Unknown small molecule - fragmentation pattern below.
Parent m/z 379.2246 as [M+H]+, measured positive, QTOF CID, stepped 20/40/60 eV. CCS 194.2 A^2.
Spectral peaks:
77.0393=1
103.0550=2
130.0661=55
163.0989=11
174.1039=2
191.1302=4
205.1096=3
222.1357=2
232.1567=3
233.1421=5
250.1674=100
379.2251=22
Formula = C21H26N6O
Smiles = CNC(=O)c1nc(C)c(C)c(N2CCC(NCc3cccc4[nH]ccc34)C2)n1
